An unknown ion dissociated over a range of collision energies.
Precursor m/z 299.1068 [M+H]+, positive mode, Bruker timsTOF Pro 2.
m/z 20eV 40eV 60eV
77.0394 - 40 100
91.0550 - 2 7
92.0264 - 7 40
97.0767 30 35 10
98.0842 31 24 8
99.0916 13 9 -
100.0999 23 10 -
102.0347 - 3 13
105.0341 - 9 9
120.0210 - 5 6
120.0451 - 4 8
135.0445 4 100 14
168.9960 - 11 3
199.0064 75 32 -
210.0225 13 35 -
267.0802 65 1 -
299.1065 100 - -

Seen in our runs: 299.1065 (C13H19N2O4S+) tops the low-energy scan, 77.0394 (C6H5+) tops the high-energy scan.
- Annotate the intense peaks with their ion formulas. 267.0802 C12H15N2O3S+; 210.0225 C9H8NO3S+; 199.0064 C8H7O4S+; 168.9960 C7H5O3S+; 135.0445 C8H7O2+; 100.0999 C5H12N2+; 99.0916 C5H11N2+; 98.0842 C5H10N2+
- Identify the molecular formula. C13H18N2O4S
- In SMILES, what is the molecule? COC(=O)c1ccccc1S(=O)(=O)N1CCN(C)CC1
